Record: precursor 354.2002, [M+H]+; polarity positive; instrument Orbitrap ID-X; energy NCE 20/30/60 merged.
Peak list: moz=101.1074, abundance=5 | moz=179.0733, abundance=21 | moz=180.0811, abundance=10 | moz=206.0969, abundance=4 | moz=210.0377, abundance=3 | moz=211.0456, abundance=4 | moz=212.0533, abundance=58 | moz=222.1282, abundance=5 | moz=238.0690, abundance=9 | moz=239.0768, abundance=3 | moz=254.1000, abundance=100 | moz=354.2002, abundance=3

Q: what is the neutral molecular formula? C21H27N3S. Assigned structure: CC(C)c1ccc2c(c1)C(N1CCN(C)CC1)Cc1cccnc1S2. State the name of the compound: 8-isopropyl-6-(4-methyl-1-piperazinyl)-5,6-dihydro[1]benzothiepino[2,3-b]pyridine.
